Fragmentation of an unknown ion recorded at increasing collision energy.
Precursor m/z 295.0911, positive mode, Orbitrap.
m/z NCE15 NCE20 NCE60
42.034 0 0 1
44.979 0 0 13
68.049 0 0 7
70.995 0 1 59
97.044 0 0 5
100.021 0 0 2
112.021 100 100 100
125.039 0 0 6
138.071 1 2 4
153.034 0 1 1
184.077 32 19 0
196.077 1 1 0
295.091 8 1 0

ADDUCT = [M+H]+
FRAGMENTS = 184.077 C9H11FNO2+; 112.021 C5H6NS+
FORMULA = C14H15FN2O2S
SMILES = Cc1ncc(CN(C)C(C(=O)O)c2ccccc2F)s1
